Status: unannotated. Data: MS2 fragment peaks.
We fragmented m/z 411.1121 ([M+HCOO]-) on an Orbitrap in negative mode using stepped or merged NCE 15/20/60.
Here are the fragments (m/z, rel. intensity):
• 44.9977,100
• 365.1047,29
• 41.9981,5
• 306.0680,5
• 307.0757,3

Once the [M+HCOO]- adduct is accounted for, M = 411.1121 - 44.9982 = 366.1139 Da.
5 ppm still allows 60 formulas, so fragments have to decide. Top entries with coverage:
C21H19ClN2O2 +1.1 ppm, 98%
C20H19N2O3P +1.6 ppm, 100%
C13H17F3N4O5 -3.3 ppm, 100%
C11H16F6N4O3 +3.4 ppm, 100%
On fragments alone C21H19ClN2O2 and C20H19N2O3P are a draw. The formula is C21H19ClN2O2 (+1.1 ppm, RDBE 13).
With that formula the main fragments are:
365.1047 C21H18ClN2O2-, loss of formic acid from the adduct (CH2O2)
306.0680 C19H13ClNO-, loss of C3H7NO3
41.9981 CNO-, loss of C21H20ClNO3; cyanate
What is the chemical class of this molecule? Benzenoids > Benzene and substituted derivatives > Diphenylmethanes
Confirmed: COc1ccc(Cc2ccc(NC(N)=O)cc2)cc1-c1cccc(Cl)c1 (C21H19ClN2O2).
